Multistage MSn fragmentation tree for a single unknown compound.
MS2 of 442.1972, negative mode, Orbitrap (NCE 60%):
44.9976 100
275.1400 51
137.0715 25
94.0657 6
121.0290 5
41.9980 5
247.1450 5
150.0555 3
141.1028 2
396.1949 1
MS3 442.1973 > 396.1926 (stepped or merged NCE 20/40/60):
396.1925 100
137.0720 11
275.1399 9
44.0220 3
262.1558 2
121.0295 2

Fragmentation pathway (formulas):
C23H28N3O6- -(CH2O2)-> C22H26N3O4-
Precursor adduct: [M+HCOO]-. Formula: C22H27N3O4. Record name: N-[(2H-1,3-BENZODIOXOL-5-YL)METHYL]-2-[1-(3,5-DIMETHYL-1H-PYRROLE-2-CARBONYL)PIPERIDIN-4-YL]ACETAMIDE. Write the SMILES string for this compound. C(=O)(CC1CCN(C(=O)c2[nH]c(C)cc2C)CC1)NCc1ccc2c(c1)OCO2.
